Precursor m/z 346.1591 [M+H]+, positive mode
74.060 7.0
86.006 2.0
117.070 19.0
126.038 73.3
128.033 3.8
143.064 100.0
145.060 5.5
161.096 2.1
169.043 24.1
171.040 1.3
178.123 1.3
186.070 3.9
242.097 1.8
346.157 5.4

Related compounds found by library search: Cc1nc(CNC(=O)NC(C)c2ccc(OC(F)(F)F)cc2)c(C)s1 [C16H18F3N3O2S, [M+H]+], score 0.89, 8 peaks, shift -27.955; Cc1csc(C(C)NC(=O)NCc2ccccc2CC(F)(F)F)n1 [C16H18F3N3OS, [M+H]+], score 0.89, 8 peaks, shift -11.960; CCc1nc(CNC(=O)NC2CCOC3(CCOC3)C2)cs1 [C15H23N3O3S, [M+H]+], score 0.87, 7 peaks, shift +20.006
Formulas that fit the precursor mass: C18H23N3O2S (+2.1 ppm), C15H27ClF3NS (+3.9 ppm), C15H27N3O2S2 (-7.7 ppm); 59 CHNOPSFCl formulas within 10 ppm
Formula: C18H23N3O2S
Structure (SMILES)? c1cnc(C(CC)NC(=O)NC2CCOC(c3ccccc3)C2)s1
Which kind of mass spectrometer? Bruker timsTOF Pro 2
Collision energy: 20 eV
CCS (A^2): 187.0
